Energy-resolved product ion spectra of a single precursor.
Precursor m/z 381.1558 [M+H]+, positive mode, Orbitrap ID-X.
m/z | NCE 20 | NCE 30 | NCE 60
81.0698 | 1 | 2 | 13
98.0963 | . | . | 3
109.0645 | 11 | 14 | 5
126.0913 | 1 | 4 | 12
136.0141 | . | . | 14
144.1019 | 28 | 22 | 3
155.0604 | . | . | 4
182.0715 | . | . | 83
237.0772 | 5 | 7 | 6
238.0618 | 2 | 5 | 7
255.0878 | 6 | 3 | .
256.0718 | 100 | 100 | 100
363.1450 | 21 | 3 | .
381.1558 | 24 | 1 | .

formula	C20H20N4O4
smiles	O=C(NC1CCCCC1C(=O)O)c1c[nH]n2c(=O)cc(-c3ccccc3)nc12
